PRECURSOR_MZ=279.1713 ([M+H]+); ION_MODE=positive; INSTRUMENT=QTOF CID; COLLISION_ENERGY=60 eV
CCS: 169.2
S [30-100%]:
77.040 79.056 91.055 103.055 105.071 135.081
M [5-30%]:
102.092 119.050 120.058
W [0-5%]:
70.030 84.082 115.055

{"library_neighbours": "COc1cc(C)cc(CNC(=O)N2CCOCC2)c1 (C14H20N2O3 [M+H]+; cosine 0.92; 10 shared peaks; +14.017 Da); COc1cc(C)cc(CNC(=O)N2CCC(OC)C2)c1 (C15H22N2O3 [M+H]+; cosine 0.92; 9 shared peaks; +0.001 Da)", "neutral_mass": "278.1630", "candidate_formulas": "C15H22N2O3 (+3.5 ppm), C15H22F4 (-6.3 ppm), C10H23ClN6O (+6.6 ppm), C9H23N6O2P (+7.2 ppm); 14 CHNOPSFCl formulas within 10 ppm", "formula": "C15H22N2O3", "smiles": "COc1cc(C)cc(CNC(=O)N2CCOCC2C)c1"}
